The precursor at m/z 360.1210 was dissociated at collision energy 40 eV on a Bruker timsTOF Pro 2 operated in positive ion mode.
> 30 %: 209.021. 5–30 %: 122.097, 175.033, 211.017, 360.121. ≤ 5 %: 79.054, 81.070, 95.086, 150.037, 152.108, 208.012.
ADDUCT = [M+H]+
CANDIDATE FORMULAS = C18H21N3OS2 (+3.1 ppm), C12H24Cl2FN5S (+6.6 ppm), C11H19F6NO5 (-8.4 ppm), C23H13N5 (-9.4 ppm); 91 CHNOPSFCl formulas within 10 ppm
FORMULA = C18H21N3OS2
FRAGMENTS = 209.021 C9H9N2S2+, 175.033 C9H7N2S+, 122.097 C8H12N+, 95.086 C7H11+, 81.070 C6H9+
SMILES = N#CC1(CCCSc2ncnc3sc4c(c23)CCC4)CCOCC1
